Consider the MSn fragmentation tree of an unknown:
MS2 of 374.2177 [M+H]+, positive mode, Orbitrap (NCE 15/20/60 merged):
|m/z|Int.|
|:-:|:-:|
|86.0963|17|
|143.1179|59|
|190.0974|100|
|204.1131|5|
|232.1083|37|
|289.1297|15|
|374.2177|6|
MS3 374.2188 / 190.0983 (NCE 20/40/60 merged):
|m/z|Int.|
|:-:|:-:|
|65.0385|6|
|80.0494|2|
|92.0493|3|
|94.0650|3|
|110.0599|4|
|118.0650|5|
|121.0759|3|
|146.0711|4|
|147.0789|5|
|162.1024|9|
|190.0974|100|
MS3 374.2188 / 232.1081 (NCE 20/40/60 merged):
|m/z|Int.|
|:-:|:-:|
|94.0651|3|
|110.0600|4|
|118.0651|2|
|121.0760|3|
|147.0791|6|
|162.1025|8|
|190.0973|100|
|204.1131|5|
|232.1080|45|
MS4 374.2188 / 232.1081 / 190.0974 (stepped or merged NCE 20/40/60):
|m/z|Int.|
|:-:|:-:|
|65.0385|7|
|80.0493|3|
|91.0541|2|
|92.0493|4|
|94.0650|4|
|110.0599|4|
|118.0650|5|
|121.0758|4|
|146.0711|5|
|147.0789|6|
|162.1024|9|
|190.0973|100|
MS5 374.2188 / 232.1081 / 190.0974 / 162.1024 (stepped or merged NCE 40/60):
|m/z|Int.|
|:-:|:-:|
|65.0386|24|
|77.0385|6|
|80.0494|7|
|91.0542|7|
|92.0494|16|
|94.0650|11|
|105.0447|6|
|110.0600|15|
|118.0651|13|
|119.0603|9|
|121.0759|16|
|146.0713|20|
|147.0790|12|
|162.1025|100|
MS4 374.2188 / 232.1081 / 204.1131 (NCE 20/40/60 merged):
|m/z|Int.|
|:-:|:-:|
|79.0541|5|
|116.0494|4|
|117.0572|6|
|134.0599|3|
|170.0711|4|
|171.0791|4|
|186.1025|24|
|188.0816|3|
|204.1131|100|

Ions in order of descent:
C19H28N5O3+, minus C9H16N2O2 gives C10H12N3O+
C19H28N5O3+, minus C7H14N2O gives C12H14N3O2+, minus C2H2O gives C10H12N3O+, minus CO gives C9H12N3+
C19H28N5O3+, minus C7H14N2O gives C12H14N3O2+, minus CO gives C11H14N3O+
1. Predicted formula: C19H27N5O3
2. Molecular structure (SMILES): Cc1nn(C)c2[nH]c(=O)c(CCC(=O)NCC(=O)N3CCCCC3)c(C)c12
